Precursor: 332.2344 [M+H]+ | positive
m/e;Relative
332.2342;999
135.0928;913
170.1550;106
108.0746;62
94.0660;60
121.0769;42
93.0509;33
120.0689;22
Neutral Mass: 331.2260
Candidate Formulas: C12H29N9S (+1.4 ppm), C17H34NO3P (-1.5 ppm), C19H29N3O2 (+3.5 ppm), C16H30F5N (-8.2 ppm); 13 CHNOPSFCl formulas within 10 ppm
Formula: C19H29N3O2
Name: N-[(cyclohex-3-en-1-yl)methyl]-N-(2-methoxyethyl)-2-methyl-4,5,6,7-tetrahydro-2H-indazole-4-carboxamide
Smiles: COCCN(CC1CC=CCC1)C(=O)C1CCCc2nn(C)cc21
Instrument: Bruker timsTOF Pro 2
Collision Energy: 20/40/60 eV combined
Ccs: 185.8
